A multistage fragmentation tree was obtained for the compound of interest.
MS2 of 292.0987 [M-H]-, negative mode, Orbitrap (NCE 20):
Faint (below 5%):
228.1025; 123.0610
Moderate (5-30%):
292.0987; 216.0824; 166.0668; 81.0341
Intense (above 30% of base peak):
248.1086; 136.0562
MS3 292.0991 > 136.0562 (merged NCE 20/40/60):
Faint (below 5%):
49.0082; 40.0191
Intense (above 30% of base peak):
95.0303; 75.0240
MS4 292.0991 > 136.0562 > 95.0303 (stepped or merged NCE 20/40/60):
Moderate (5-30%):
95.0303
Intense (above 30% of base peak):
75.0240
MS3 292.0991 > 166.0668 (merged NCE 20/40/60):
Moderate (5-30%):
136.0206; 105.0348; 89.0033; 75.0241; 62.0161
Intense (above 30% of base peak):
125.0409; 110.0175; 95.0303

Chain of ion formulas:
C15H15FNO4- -(C7H8O4)-> C8H7FN- -(C2H3N)-> C6H4F-
1. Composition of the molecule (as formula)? C15H16FNO4
2. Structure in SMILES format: COc1ccc(C(C)NCc2ccc(C(=O)O)o2)cc1F
